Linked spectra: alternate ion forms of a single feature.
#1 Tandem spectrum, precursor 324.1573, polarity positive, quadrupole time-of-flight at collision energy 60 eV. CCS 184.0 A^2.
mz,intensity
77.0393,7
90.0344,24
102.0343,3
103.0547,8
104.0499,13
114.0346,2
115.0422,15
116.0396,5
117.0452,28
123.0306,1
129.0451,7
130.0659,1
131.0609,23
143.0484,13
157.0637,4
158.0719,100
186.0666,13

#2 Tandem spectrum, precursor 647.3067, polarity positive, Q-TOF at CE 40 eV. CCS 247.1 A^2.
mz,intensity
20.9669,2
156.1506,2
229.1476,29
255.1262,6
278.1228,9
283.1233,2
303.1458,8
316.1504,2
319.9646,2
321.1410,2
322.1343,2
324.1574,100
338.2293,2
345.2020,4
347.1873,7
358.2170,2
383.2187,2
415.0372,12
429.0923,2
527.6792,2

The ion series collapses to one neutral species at 323.1500 from 324.1573 as [M+H]+, 323.1497 from 647.3067 as [2M+H]+.
Formula: C16H17N7O
Fragments: from the [M+H]+ precursor, 186.0666 C10H8N3O+; 158.0719 C9H8N3+; 104.0499 C7H6N+; 90.0344 C6H4N+; 77.0393 C6H5+
Smiles: C1CCCn2c1nnc2NC(=O)c1ccc(-c2ncn(C)n2)cc1
